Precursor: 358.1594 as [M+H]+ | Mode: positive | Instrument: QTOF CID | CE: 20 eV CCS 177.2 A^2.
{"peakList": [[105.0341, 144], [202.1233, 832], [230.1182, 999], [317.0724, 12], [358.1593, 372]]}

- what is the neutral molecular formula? C19H23N3O2S
- Diagnostic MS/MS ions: 105.0341 = benzoyl
- Which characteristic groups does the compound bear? amide, benzene ring, piperidine, thiazole
- Proposed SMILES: CN(Cc1nccs1)C(=O)C1(C)CCCN(C(=O)c2ccccc2)C1
